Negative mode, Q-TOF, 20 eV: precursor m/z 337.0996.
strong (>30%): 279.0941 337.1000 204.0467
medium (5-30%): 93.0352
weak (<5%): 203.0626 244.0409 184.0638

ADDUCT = [M-H]-
NEUTRAL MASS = 338.1067
CANDIDATE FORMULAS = C19H15FN2O3 (+0.6 ppm), C11H16F6N2O3 (+1.1 ppm), C16H16F2N2O4 (-2.8 ppm), C8H17F3N4O7 (+5.7 ppm); 82 CHNOPSFCl formulas within 10 ppm
FORMULA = C19H15FN2O3
PRECURSOR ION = C19H14FN2O3-
SMILES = O=C(COc1ccccc1)Nc1ccc(Oc2ccc(F)cc2)nc1
NAME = N-[6-(4-fluorophenoxy)pyridin-3-yl]-2-phenoxyacetamide
